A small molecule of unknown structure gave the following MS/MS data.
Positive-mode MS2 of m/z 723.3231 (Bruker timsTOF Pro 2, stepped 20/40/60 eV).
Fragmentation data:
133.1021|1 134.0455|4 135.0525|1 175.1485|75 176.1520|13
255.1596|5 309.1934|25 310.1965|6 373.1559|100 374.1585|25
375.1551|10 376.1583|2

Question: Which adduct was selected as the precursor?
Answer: [2M+Na]+
Question: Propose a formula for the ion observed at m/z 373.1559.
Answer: C18H26N2NaO3S+
Question: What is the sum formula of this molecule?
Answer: C18H26N2O3S
Question: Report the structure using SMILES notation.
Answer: Cc1nnc(C(C)S(=O)(=O)Cc2c(C)cc(C(C)(C)C)cc2C)o1
Question: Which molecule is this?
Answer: 2-{1-[(4-tert-butyl-2,6-dimethylphenyl)methanesulfonyl]ethyl}-5-methyl-1,3,4-oxadiazole
